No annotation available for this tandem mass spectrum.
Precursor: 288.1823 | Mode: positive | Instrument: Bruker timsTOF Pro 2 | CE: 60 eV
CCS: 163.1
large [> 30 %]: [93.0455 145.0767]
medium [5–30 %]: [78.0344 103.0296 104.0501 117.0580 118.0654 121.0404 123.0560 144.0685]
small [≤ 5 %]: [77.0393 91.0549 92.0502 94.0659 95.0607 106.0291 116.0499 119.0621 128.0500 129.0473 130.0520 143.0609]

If [M+H]+ is correct, the neutral compound is 288.1823 - 1.0073 = 287.1750 Da.
9 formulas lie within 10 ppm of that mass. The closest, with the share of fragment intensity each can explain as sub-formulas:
C15H21N5O +1.4 ppm, 98%
C12H22FN5O2 -2.5 ppm, 35%
C13H26N3O2P -4.3 ppm, 32%
The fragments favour C15H21N5O (+1.4 ppm; RDBE 8).
Working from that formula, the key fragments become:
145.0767 C9H9N2+, loss of C6H13N3O
144.0685 C9H8N2+, loss of C6H14N3O
123.0560 C6H7N2O+, loss of C9H15N3
121.0404 C6H5N2O+, loss of C9H17N3
118.0654 C8H8N+, loss of C7H14N4O
104.0501 C7H6N+, loss of C8H16N4O
103.0296 C6H3N2+, loss of C9H19N3O
93.0455 C5H5N2+, loss of C10H17N3O
78.0344 C5H4N+, loss of C10H18N4O
Pretty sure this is CC(C)Nc1ncccc1C(=O)N(C)CCn1cccn1 - formula checks out as C15H21N5O.
